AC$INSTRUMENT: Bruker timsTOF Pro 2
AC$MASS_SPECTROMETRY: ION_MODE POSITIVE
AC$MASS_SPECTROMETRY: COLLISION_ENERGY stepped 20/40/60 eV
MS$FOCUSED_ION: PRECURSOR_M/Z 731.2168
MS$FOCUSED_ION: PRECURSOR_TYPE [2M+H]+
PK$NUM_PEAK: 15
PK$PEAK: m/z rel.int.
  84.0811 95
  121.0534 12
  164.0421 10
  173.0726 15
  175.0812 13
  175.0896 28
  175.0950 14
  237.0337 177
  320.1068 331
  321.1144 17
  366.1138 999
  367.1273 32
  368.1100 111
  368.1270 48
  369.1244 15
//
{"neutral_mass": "365.1045", "formula": "C16H19N3O5S", "precursor_ion": "C32H39N6O10S2+", "smiles": "COc1ccccc1-n1cc(S(=O)(=O)N2CCCCC2C(=O)O)cn1"}
